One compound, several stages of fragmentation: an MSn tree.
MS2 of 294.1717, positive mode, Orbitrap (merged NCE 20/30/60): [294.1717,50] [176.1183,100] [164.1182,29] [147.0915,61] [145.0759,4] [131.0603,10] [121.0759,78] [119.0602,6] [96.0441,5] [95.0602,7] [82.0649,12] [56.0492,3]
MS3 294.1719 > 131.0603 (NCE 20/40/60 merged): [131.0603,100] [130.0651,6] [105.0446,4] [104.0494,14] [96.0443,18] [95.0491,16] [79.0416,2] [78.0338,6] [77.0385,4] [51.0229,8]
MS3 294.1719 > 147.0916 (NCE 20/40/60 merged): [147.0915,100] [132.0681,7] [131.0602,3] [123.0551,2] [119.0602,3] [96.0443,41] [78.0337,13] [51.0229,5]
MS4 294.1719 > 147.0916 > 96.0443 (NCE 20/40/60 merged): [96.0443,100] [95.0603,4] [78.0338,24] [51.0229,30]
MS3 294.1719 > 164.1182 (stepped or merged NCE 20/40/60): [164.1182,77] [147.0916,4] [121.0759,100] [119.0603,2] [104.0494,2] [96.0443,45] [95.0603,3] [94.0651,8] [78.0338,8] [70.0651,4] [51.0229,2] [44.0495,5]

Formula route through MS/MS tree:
C17H20N5+ -(C9H13N3)-> C8H7N2+
C17H20N5+ -(C8H9N3)-> C9H11N2+
C17H20N5+ -(C8H6N2)-> C9H14N3+
Q: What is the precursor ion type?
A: [M+H]+
Q: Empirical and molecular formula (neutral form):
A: C17H19N5
Q: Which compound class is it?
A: Organoheterocyclic compounds > Diazinanes > Piperazines
Q: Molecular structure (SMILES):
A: c1ccc(N2CCN(Cc3nc4ccccc4[nH]3)CC2)nc1
